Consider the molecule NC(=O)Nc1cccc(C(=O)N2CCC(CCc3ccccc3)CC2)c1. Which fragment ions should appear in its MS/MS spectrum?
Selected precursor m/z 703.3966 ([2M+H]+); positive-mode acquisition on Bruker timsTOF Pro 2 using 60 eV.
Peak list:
M/Z|int|assignment
131.0835|0.09|
146.0228|0.07|C8H4NO2+
335.1736|0.92|C21H23N2O2+
352.2026|1.00|C21H26N3O2+
CCS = 266.9
